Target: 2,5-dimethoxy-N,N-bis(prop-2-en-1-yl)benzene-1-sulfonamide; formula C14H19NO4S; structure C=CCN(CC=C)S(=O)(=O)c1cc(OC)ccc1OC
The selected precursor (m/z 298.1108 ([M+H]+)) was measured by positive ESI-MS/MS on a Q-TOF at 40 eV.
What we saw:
strong (>30%): 178.0996 163.0763 135.0813 109.0656 [C7H9O+] 107.0501 [C7H7O+] 92.0267 [C6H4O+] 77.0399 [C6H5+]
medium (5-30%): 147.0813 137.0604 [C8H9O2+] 131.0501 125.0609 [C7H9O2+] 123.0447 [C7H7O2+] 121.0654 [C8H9O+] 105.0709 103.0551 [C8H7+] 96.0819 [C6H10N+] 94.0422 [C6H6O+] 91.0554 [C7H7+] 81.0709 [C6H9+] 79.0557 [C6H7+]
CCS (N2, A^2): 159.3
